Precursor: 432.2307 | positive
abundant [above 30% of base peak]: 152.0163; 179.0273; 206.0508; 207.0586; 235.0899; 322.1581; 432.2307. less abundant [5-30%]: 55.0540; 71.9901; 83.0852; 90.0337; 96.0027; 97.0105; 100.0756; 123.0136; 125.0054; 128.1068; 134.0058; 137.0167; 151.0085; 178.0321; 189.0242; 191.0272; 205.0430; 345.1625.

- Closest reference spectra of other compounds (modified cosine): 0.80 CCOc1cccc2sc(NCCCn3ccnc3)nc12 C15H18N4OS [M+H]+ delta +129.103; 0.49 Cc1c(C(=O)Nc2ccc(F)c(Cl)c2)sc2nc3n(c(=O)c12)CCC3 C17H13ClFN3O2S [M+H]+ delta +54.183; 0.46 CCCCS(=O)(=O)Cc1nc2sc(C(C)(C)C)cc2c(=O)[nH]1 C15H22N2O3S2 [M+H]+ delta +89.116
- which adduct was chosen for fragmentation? [M+H]+
- Suggest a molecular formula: C23H33N3O3S
- Product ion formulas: 235.0899 C12H15N2OS+; 207.0586 C10H11N2OS+; 206.0508 C10H10N2OS+
- Which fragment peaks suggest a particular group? 100.0756 = methylene-morpholinium
- SMILES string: CCOc1cccc2sc(N(CCCN3CCOCC3)C(=O)C3CCCCC3)nc12
- Instrument: Orbitrap ID-X, MSn scans merged into one pseudo-MS2
- Energy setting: merged NCE 20/30/40/60
